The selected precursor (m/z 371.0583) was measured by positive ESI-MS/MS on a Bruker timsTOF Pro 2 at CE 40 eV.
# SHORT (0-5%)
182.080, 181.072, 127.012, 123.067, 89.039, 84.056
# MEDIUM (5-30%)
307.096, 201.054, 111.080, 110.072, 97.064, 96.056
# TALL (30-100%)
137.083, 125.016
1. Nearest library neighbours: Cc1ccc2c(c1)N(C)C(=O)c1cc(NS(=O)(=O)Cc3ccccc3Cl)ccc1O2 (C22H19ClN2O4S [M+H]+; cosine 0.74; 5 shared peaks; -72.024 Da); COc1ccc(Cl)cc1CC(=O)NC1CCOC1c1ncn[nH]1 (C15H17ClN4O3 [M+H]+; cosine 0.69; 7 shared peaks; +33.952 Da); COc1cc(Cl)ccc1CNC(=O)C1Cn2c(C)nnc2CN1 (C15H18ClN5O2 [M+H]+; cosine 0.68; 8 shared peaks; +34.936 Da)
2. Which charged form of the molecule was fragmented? [M+H]+
3. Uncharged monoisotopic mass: 370.0503
4. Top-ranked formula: C14H15ClN4O4S
5. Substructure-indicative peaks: 125.016 = chlorobenzyl
6. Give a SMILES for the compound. Cc1nnc2n1CC(C(=O)O)N(S(=O)(=O)Cc1ccc(Cl)cc1)C2
7. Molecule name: 7-[(4-chlorophenyl)methanesulfonyl]-3-methyl-5H,6H,7H,8H-[1,2,4]triazolo[4,3-a]pyrazine-6-carboxylic acid
